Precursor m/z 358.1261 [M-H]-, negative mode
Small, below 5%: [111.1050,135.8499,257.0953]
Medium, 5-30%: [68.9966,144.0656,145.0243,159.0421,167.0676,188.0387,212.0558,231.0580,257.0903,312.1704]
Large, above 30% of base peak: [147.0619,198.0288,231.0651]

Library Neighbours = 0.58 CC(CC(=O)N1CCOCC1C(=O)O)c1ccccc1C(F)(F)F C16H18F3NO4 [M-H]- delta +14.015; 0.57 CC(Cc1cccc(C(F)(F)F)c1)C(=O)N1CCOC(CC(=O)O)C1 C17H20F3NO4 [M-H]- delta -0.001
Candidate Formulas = C17H20F3NO4 (-3.0 ppm), C13H22N5O5P (-6.9 ppm), C17H23ClFNO4 (+9.5 ppm); 72 CHNOPSFCl formulas within 10 ppm
Formula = C17H20F3NO4
Precursor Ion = C17H19F3NO4-
Fragments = 159.0421 C8H6F3-, 145.0243 C7H4F3-, 144.0656 C6H10NO3-
Rdbe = 7
Smiles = CC(CC(=O)N1CCOC(CC(=O)O)C1)c1ccccc1C(F)(F)F
Instrument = Bruker timsTOF Pro 2
Collision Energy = 40 eV
Ccs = 187.1
